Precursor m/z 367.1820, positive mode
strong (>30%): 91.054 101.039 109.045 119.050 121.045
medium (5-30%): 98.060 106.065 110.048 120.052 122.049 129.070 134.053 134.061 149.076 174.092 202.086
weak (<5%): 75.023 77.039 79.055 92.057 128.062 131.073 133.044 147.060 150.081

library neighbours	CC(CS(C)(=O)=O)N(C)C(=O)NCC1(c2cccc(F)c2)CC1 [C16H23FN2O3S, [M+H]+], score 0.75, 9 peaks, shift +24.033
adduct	[M+H]+
formula	C22H23FN2O2
fragments	121.045 C8H6F+; 109.045 C7H6F+; 101.039 C8H5+
smiles	O=C(NC1(c2ccc(F)cc2)CCC1)c1cccc(CN2CCCC2=O)c1
name	N-[1-(4-fluorophenyl)cyclobutyl]-3-[(2-oxopyrrolidin-1-yl)methyl]benzamide
instrument	Bruker timsTOF Pro 2
collision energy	60 eV
ccs	187.1
